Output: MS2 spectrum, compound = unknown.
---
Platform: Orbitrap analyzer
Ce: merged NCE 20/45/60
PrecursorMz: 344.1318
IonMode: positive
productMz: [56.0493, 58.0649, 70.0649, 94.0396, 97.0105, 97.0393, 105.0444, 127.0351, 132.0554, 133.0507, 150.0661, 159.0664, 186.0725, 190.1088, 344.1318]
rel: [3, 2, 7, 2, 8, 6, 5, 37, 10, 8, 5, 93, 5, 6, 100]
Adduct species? [M+H]+
Which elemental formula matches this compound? C17H15F2N5O
Structure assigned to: N-[1-(3-Cyanopyrazin-2-yl)azetidin-3-yl]-2-(2,4-difluorophenyl)-N-methylacetamide
SMILES: CN(C(=O)Cc1ccc(F)cc1F)C1CN(c2nccnc2C#N)C1
